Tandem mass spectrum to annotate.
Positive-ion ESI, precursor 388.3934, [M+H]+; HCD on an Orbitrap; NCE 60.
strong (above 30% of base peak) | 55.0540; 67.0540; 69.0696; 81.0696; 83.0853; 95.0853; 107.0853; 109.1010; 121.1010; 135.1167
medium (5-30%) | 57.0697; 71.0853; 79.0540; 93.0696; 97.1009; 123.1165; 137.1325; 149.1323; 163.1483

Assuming [M+H]+, what neutral mass results? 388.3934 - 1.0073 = 387.3861 Da.
At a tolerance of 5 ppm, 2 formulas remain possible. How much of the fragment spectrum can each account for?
C27H49N -1.0 ppm, 100%
C24H50FNO -3.9 ppm, 6%
Selected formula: C27H49N (error -1.0 ppm, RDBE 4).
Fragment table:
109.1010 C8H13+, loss of C19H37N
95.0853 C7H11+, loss of C20H39N
81.0696 C6H9+, loss of C21H41N
67.0540 C5H7+, loss of C22H43N
55.0540 C4H7+, loss of C23H43N
Pieces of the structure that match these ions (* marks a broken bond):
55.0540 *CC(C)C
Everything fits CC(C)CCCC(C)C1CCC2C3CCC4CC(N)CCC4(C)C3CCC12C, a C27H49N molecule.
